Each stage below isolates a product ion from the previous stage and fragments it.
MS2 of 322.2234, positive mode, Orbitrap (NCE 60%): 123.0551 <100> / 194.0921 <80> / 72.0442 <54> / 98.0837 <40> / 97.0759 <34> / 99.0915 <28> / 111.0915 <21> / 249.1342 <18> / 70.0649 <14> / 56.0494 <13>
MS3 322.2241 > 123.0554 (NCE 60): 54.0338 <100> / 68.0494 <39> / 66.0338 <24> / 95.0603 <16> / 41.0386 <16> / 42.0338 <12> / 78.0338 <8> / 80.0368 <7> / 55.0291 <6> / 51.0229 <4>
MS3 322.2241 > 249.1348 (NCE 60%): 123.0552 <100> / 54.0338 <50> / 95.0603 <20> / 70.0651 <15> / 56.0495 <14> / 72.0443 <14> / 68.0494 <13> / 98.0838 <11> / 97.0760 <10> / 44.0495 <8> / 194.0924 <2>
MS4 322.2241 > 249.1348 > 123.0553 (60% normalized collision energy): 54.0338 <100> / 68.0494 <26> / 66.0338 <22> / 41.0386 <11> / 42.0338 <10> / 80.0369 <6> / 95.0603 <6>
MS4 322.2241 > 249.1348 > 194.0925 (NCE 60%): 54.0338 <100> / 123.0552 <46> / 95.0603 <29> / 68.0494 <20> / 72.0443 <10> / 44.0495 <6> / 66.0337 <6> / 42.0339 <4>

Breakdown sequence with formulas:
C16H28N5O2+ -(C10H21N3O)-> C6H7N2O+
C16H28N5O2+ -(C4H11N)-> C12H17N4O2+ -(C6H10N2O)-> C6H7N2O+
C16H28N5O2+ -(C4H11N)-> C12H17N4O2+ -(C3H5N)-> C9H12N3O2+
adduct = [M+H]+
formula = C16H27N5O2
smiles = Cc1cc(C(=O)N2CCN(C)CC2)nn1CC(=O)NCC(C)C
